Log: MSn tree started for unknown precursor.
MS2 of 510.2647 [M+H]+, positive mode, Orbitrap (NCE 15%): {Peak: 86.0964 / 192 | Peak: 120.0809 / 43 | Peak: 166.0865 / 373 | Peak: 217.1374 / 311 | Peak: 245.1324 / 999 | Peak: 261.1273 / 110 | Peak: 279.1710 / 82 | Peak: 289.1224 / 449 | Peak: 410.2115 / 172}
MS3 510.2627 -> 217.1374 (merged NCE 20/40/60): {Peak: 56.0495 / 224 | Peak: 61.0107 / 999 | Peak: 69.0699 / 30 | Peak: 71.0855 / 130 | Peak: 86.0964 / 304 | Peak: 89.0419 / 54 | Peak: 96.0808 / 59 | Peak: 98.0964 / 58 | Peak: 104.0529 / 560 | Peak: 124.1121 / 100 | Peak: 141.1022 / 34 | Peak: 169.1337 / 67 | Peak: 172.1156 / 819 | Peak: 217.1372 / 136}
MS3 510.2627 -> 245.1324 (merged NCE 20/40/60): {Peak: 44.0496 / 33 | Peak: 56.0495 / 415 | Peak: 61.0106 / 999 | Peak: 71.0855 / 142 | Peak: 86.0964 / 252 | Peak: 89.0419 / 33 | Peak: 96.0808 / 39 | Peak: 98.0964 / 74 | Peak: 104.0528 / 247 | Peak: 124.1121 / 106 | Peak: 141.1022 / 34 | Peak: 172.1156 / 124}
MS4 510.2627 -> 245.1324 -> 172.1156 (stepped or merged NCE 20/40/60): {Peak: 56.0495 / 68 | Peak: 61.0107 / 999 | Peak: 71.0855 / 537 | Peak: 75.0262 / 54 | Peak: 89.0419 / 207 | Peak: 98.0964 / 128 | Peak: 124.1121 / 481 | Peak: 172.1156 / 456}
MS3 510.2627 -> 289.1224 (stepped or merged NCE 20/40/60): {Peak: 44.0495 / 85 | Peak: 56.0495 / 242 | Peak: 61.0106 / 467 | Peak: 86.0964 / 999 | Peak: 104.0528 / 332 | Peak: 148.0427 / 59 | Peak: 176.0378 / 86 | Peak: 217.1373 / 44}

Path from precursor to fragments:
C25H40N3O6S+ -(C15H19NO5)-> C10H21N2OS+
{"formula": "C25H39N3O6S", "class": "Organic acids and derivatives > Carboxylic acids and derivatives > Amino acids, peptides, and analogues", "smiles": "CSCCC(NC(=O)OC(C)(C)C)C(=O)NC(CC(C)C)C(=O)NC(Cc1ccccc1)C(=O)O", "name": "Boc-Met-Leu-Phe-OH"}
